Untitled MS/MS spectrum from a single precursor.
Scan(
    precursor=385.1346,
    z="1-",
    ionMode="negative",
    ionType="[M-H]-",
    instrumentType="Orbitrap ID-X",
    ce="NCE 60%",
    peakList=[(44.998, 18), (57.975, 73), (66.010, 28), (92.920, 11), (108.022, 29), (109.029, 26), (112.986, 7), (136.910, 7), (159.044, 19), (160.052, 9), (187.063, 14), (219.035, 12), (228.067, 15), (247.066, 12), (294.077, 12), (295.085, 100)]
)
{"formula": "C19H22N4O3S", "smiles": "CCOc1cc(C2C3=C(CCCC3=O)Nc3nc(SCC)nn32)ccc1O"}
